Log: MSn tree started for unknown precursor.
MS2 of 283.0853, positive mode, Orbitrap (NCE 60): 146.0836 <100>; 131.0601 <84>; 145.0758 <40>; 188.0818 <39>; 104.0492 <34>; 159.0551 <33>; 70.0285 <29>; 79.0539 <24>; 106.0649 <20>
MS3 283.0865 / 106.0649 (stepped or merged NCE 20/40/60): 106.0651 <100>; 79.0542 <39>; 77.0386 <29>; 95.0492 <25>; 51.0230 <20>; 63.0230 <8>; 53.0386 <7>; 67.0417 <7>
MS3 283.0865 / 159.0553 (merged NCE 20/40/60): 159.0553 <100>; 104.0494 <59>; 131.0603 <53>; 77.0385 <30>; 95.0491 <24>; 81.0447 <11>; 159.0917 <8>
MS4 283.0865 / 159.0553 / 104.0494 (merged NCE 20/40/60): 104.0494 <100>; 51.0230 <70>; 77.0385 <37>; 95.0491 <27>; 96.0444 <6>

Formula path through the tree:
C11H15N4O3S+, minus C2H8N2O2S gives C9H7N2O+, minus C2HNO gives C7H6N+
1. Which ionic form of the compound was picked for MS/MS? [M+H]+
2. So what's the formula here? C11H14N4O3S
3. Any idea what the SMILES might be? Cc1c(C(=O)NCCS(N)(=O)=O)ccc2cncn12
